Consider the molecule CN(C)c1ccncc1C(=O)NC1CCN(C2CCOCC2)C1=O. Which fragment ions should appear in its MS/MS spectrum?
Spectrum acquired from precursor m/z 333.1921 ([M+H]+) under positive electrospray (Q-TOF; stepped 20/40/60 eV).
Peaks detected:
m=92.0501 h=4 <C6H6N+>
m=94.0657 h=6 <C6H8N+>
m=107.0607 h=3 <C6H7N2+>
m=121.0766 h=16 <C7H9N2+>
m=123.0923 h=3 <C7H11N2+>
m=149.0717 h=100 <C8H9N2O+>
m=192.1141 h=8 <C10H14N3O+>
m=333.1930 h=74 <C17H25N4O3+>
